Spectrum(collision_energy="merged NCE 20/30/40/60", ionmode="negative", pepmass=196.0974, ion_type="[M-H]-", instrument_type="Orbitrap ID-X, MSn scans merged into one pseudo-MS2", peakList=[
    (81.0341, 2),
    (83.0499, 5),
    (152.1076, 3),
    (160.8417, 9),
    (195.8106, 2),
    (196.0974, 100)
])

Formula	C10H15NO3
Smiles	O=C1CCCCC2(C(=O)O)CCCN12
